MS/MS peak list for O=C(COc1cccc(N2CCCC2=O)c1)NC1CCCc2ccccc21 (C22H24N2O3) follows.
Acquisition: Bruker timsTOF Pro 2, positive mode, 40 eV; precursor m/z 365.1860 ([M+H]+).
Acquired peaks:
MZ	I [%]	Ion
91.053	5	C7H7+
105.033	11	C7H5O+
122.059	7	C7H8NO+
131.087	100	C10H11+
162.093	9	C10H12NO+
178.088	73	C10H12NO2+
190.086	49	C11H12NO2+
218.084	8	C15H10N2+
